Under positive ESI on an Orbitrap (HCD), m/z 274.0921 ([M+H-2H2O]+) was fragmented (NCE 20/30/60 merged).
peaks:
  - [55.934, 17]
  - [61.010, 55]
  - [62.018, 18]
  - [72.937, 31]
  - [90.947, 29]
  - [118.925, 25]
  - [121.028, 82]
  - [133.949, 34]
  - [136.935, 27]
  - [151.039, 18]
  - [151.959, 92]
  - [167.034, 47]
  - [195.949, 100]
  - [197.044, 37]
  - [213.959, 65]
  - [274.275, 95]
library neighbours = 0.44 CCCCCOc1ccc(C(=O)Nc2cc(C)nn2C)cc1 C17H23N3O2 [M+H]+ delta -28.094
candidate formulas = C11H19NO9 (-0.1 ppm), C12H18ClF2N3O2 (+1.3 ppm), C15H20ClN3S (-2.2 ppm), C15H17ClFN3O (+5.0 ppm); 21 CHNOPSFCl formulas within 5 ppm
formula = C11H19NO9
precursor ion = C11H16NO7+
np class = Carbohydrates; Aminosugars and aminoglycosides
groups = carboxylic acid; amide; alcohol
smiles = CC(=O)NC1C(O)CC(O)(C(=O)O)OC1C(O)C(O)CO
name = N-acetylneuraminic acid
main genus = Homo
